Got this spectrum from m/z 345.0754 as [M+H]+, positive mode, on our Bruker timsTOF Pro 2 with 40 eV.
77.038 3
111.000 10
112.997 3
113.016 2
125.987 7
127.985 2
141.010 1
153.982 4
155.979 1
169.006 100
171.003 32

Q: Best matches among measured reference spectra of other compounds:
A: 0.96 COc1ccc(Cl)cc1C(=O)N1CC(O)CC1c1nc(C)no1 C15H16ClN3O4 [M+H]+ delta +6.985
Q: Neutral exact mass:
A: 344.0676
Q: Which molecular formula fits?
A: C16H13ClN4O3
Q: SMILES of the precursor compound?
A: COc1ccc(Cl)cc1C(=O)NCc1nc(-c2ccccn2)no1
